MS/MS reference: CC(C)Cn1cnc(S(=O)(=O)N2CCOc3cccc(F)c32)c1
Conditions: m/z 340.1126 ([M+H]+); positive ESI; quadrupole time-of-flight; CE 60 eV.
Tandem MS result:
m_z <- c(153.0594, 152.0518, 138.0358, 125.0407, 124.0567, 122.0407, 118.0295, 111.0246, 83.0300)
rel <- c(41, 22, 100, 3, 4, 3, 3, 4, 4)
ann <- c(NA, NA, "C7H5FNO+", "C7H6FO+", "C7H7FN+", "C7H5FN+", NA, "C6H4FO+", "C5H4F+")
CCS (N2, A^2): 176.0
